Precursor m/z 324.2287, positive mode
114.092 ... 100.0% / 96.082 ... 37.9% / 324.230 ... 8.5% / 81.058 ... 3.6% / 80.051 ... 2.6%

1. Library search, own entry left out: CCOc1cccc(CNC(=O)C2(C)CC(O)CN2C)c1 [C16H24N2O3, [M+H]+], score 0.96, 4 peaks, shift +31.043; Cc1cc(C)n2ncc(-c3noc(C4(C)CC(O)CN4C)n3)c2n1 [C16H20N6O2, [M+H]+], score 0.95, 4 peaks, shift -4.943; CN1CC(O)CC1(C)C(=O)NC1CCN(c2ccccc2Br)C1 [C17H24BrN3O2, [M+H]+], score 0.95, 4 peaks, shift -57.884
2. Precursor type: [M+H]+
3. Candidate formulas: C17H29N3O3 (+1.6 ppm), C12H27F2N7O (-9.6 ppm), C13H25N9O (+10.0 ppm); 16 CHNOPSFCl formulas within 10 ppm
4. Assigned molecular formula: C17H29N3O3
5. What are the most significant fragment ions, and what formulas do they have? 114.092 C6H12NO+, 96.082 C6H10N+, 81.058 C5H7N+
6. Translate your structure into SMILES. OC1CN(C)C(C)(C(=O)N2CCCC(C(=O)NCC3CC3)C2)C1
7. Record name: N-(cyclopropylmethyl)-1-(4-hydroxy-1,2-dimethylpyrrolidine-2-carbonyl)piperidine-3-carboxamide
8. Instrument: Bruker timsTOF Pro 2
9. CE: 20/40/60 eV combined
10. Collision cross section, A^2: 177.4
